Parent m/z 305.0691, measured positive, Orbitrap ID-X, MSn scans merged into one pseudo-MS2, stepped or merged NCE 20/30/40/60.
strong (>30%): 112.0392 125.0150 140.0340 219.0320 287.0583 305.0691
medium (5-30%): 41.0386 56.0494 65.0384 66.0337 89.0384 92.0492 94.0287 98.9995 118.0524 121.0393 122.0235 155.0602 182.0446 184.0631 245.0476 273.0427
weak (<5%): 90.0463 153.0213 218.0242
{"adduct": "[M+H]+", "formula": "C15H13ClN2O3", "groups": "ester, amide, methoxy, benzene ring, pyridine, aryl chloride", "smiles": "COC(=O)c1cccc(C(=O)Nc2ccc(C)c(Cl)c2)n1"}
